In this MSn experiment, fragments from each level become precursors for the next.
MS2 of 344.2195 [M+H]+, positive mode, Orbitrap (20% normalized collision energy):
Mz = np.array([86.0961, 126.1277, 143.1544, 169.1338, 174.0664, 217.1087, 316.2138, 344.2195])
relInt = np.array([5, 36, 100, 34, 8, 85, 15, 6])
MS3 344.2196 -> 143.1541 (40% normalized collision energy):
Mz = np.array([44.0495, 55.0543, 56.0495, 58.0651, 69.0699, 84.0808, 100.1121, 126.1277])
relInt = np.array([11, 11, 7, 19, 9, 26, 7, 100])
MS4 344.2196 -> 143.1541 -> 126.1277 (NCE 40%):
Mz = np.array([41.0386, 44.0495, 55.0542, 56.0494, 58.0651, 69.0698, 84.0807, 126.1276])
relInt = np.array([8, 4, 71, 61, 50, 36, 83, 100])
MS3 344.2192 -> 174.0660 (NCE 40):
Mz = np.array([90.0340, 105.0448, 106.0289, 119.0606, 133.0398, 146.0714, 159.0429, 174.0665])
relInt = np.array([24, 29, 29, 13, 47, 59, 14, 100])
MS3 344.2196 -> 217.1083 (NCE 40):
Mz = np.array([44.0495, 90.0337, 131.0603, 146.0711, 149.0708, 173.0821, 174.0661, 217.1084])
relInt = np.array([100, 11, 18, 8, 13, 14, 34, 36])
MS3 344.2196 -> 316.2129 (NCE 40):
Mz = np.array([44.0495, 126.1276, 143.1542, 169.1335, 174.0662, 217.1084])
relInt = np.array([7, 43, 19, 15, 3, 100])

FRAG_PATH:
C17H26N7O+ -(C9H7N5O)-> C8H19N2+ -(H3N)-> C8H16N+
C17H26N7O+ -(C8H18N4)-> C9H8N3O+
C17H26N7O+ -(N2)-> C17H26N5O+
- What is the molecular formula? C17H25N7O
- Elucidated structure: Cc1nnnn1-c1cccc(NC(=O)NCCN2CCC(C)CC2)c1
